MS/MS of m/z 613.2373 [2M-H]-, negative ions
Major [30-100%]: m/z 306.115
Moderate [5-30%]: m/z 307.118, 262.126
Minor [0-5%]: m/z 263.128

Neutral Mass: 307.1220
Formula: C16H18FNO4
Fragments: 306.115 C16H17FNO4-
Instrument: Bruker timsTOF Pro 2
Collision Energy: 20 eV
Ccs: 234.1
